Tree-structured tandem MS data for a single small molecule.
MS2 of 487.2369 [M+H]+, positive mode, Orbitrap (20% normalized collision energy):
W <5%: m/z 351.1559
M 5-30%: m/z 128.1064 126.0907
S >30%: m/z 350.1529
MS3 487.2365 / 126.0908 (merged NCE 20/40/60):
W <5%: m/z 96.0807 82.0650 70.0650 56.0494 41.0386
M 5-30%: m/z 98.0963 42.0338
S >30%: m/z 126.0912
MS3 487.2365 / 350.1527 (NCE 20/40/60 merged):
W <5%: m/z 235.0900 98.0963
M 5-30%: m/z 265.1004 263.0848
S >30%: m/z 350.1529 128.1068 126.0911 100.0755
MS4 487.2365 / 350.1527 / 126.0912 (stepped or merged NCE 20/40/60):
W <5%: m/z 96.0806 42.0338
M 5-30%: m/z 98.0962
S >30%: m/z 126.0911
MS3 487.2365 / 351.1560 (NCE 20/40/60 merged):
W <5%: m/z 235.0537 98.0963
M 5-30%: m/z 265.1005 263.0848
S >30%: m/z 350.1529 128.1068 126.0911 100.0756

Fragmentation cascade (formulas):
C25H35N4O4S+, minus C18H23N3O3S gives C7H12NO+
C25H35N4O4S+, minus C8H11NO gives C17H24N3O3S+, minus C10H12N2O2S gives C7H12NO+
Molecular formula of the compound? C25H34N4O4S
Candidate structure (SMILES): COc1ccc(C)cc1NC(=O)CSc1nc(=O)n(CCCN2CCOCC2)c2c1CCCC2
